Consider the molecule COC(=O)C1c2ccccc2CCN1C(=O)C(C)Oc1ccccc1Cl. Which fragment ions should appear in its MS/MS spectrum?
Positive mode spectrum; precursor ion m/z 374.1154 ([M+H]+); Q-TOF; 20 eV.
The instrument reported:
m/z: 374.1161, 314.0951, 286.1000, 246.1129, 218.1183, 192.1027, 190.0870, 155.0268, 132.0814
abundance: 20, 100, 10, 7, 21, 19, 6, 14, 36
ann: C20H21ClNO4+, C18H17ClNO2+, C17H17ClNO+, C14H16NO3+, C13H16NO2+, C11H14NO2+, C11H12NO2+, C8H8ClO+, C9H10N+
